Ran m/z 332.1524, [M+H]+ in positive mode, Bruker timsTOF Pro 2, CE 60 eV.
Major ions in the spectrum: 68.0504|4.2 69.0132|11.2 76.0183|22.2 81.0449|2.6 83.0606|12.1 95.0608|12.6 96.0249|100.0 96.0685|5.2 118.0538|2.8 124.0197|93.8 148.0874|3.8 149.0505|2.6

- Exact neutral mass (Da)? 331.1445
- what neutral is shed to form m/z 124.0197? C10H16N4O
- What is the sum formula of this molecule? C16H18FN5O2
- Degrees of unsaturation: 10
- Top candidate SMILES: CN1C(=O)CCC(NC(=O)c2ccncc2F)C1c1ccnn1C
